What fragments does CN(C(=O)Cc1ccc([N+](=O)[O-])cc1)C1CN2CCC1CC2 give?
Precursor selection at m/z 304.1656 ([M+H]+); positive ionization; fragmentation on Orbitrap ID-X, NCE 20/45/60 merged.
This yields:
**+++, >30%** 110.0962,304.1659
**++, 5-30%** 55.0540,56.0493,68.0492,78.0462,79.0539,81.0696,82.0649,106.0411,136.0392,177.0660
**+, <5%** 42.0337,69.0570,95.0727,128.1068
